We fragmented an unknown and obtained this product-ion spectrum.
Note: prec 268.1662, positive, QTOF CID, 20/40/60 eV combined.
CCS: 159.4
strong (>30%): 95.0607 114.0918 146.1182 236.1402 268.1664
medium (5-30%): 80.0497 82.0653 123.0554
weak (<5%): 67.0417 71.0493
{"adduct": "[M+H]+", "formula": "C13H21N3O3", "groups": "amide; methoxy; pyrrolidine; pyrazole", "smiles": "COCC1CC(OC)CN1C(=O)Cc1ccn(C)n1"}
